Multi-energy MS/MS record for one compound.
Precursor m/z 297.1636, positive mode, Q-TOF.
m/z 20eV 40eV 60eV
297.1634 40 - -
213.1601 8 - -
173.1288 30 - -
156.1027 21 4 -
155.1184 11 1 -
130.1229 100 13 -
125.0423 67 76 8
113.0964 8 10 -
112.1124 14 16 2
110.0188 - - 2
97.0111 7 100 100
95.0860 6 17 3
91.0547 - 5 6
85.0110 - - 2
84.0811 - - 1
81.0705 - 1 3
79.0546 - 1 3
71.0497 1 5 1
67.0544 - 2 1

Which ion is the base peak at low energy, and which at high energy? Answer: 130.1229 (C7H16NO+) and 97.0111 (C5H5S+), respectively.
How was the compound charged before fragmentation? [M+H]+
Fragmentation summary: 173.1288 C8H17N2O2+; 156.1027 C8H14NO2+; 155.1184 C8H15N2O+; 130.1229 C7H16NO+; 125.0423 C7H9S+; 113.0964 C7H13O+; 112.1124 C7H14N+; 97.0111 C5H5S+
Formula: C15H24N2O2S
What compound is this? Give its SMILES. CCC(NC(=O)N1CCCC1(CC)CO)c1cccs1
